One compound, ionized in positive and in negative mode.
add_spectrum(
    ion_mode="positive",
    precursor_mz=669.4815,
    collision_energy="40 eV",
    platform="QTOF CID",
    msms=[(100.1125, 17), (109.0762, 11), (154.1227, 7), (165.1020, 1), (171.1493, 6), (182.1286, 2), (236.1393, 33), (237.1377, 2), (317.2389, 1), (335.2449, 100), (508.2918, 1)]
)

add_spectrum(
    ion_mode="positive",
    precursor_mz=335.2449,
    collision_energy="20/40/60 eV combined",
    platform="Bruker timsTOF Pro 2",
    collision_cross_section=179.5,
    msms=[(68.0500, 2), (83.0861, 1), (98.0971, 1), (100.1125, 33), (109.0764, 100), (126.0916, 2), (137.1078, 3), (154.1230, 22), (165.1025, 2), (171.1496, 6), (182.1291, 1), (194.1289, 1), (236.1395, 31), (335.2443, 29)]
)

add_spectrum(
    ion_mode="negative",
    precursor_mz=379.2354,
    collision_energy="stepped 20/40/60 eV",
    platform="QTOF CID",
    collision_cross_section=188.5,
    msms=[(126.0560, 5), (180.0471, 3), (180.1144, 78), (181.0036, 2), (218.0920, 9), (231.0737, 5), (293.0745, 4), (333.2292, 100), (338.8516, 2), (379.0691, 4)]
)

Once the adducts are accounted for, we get 334.2371 from 669.4815 as [2M+H]+; 334.2376 from 335.2449 as [M+H]+; 334.2372 from 379.2354 as [M+HCOO]-.
1. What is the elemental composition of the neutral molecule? C18H30N4O2
2. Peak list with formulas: from the [M+HCOO]- precursor, 333.2292 C18H29N4O2-, 218.0920 C11H12N3O2-, 180.1144 C9H14N3O-, 126.0560 C6H8NO2-
3. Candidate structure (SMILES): Cc1n[nH]c(C)c1CC(C)C(=O)NCCC(=O)N1CCCCC1C
